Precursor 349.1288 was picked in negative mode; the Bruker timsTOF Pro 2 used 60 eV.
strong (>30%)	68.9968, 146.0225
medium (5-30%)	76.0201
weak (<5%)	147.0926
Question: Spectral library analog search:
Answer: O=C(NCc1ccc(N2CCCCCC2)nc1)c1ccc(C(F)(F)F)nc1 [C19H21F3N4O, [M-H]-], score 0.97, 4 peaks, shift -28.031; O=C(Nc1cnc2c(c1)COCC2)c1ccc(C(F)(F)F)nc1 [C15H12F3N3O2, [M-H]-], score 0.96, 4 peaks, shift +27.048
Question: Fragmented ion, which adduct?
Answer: [M-H]-
Question: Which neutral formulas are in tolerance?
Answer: C17H17F3N4O (+1.8 ppm), C17H20F2N4S (-4.6 ppm), C15H23FO8 (-4.6 ppm), C10H23FN2O10 (+6.9 ppm); 74 CHNOPSFCl formulas within 10 ppm
Question: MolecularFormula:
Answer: C17H17F3N4O
Question: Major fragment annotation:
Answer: 146.0225 C6H3F3N-, 68.9968 CF3-
Question: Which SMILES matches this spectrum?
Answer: O=C(NCc1ccnc(N2CCCC2)c1)c1ccc(C(F)(F)F)nc1
